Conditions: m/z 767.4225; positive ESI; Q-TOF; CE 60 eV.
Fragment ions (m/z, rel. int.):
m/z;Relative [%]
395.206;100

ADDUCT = [2M+Na]+
FORMULA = C20H28N4O3
PRECURSOR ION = C40H56N8NaO6+
FRAGMENTS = 395.206 C20H28N4NaO3+
RDBE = 9
